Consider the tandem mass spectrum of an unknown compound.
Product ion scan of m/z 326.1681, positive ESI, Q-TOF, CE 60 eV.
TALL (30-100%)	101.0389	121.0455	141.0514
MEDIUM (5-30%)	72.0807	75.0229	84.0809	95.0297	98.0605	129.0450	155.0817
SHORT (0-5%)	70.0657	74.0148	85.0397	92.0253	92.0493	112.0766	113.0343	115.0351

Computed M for [M+H]+: 326.1681 - 1.0073 = 325.1608
Neutral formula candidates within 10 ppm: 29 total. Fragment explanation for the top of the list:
C11H19N9O3 -0.8 ppm, 98%
C16H21F2N3O2 +2.0 ppm, 100%
C16H24FN3OS -4.9 ppm, 97%
C19H20FN3O +5.5 ppm, 82%
m/z 95.0297 -> C6H4F+ (from C16H21F2N3O2); no match within C11H19N9O3.
C16H21F2N3O2 is favoured by the fragmentation data (+2.0 ppm; RDBE 7).
MS2 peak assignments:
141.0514 C8H7F2+, loss of C8H15N3O2
101.0389 C8H5+, loss of C8H17F2N3O2
98.0605 C5H8NO+, loss of C11H14F2N2O
95.0297 C6H4F+, loss of C10H18FN3O2
84.0809 C5H10N+, loss of C11H12F2N2O2
75.0229 C6H3+, loss of C10H19F2N3O2
72.0807 C4H10N+, loss of C12H12F2N2O2
Fragment-to-structure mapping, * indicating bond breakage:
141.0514 *C(C)c1cc(F)ccc1F
98.0605 *C(=O)N1CCCC1
72.0807 *N1CCCC1
Record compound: 1-[1-(2,5-difluorophenyl)ethyl]-1-methyl-3-[2-oxo-2-(pyrrolidin-1-yl)ethyl]urea [C16H21F2N3O2] c1c(F)ccc(F)c1C(C)N(C)C(=O)NCC(=O)N1CCCC1
